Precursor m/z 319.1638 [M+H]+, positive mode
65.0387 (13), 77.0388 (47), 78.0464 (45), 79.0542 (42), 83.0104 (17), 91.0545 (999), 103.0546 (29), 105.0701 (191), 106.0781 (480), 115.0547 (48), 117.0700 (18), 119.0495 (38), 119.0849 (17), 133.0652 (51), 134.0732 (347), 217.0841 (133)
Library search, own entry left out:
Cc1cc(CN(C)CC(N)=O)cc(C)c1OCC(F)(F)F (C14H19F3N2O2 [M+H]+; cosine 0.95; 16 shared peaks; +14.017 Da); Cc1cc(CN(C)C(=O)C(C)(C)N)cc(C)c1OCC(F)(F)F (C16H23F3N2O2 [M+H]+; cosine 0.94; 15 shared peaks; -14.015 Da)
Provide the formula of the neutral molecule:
C15H21F3N2O2
Fragment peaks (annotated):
217.0841 C11H12F3O+, 133.0652 C9H9O+, 106.0781 C8H10+, 105.0701 C8H9+, 91.0545 C7H7+
Motif-indicating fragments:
91.0545 = benzyl/tropylium; 77.0388 = phenyl
Resolved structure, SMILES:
Cc1cc(CN(C)C(C)C(N)=O)cc(C)c1OCC(F)(F)F
MS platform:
Bruker timsTOF Pro 2
Collision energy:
60 eV
Collision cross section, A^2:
174.6
